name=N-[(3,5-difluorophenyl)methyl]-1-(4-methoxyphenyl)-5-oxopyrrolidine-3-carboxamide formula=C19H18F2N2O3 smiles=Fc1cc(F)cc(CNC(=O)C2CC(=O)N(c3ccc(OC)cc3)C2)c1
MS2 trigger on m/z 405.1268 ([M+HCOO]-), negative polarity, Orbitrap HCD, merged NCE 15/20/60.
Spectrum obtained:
Mz=359.1202; intensity=0.262
Mz=327.0897; intensity=0.021
Mz=224.0519; intensity=1.000
Mz=206.0413; intensity=0.027
Mz=196.0567; intensity=0.055
Mz=196.0207; intensity=0.149
Mz=181.0461; intensity=0.057
Mz=168.0257; intensity=0.048
Mz=127.0357; intensity=0.032
Mz=113.0202; intensity=0.027
Mz=82.0292; intensity=0.027
Mz=61.9878; intensity=0.022
Mz=44.9977; intensity=0.050
